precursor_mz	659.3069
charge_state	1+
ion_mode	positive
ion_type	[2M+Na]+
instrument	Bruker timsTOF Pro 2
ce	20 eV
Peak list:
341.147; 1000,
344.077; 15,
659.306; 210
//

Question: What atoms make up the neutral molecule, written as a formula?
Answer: C17H22N2O4
